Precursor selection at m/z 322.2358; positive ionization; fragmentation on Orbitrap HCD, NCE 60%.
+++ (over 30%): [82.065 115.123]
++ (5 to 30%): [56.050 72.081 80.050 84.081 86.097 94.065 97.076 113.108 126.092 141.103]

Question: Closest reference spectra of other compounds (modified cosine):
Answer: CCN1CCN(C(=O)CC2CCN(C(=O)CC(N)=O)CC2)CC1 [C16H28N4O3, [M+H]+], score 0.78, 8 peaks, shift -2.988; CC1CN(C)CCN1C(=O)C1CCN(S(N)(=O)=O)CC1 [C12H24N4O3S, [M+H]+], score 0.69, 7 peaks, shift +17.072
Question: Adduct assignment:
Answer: [M+H]+
Question: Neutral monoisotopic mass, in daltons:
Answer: 321.2277
Question: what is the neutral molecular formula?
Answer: C15H27N7O
Question: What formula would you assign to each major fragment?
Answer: 126.092 C7H12NO+; 115.123 C6H15N2+; 113.108 C6H13N2+; 86.097 C5H12N+; 84.081 C5H10N+; 82.065 C5H8N+; 80.050 C5H6N+; 72.081 C4H10N+
Question: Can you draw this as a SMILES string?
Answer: CCN1CCN(C(=O)CC2CCN(c3nnnn3C)CC2)CC1
